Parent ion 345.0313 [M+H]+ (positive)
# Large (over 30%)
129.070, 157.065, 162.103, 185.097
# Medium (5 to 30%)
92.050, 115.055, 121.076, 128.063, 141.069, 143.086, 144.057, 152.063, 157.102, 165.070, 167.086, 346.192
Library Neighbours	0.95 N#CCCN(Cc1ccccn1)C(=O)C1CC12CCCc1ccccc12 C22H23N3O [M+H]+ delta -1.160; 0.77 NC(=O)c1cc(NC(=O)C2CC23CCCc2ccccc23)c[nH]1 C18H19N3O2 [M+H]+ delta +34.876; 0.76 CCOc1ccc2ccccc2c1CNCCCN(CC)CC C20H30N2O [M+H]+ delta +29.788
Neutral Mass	344.0234
Formula	C13H13ClN2O5S
Smiles	COC1(C(=O)O)CCN(S(=O)(=O)c2cc(Cl)ccc2C#N)C1
Instrument	Bruker timsTOF Pro 2
Collision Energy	stepped 20/40/60 eV
Ccs	178.9
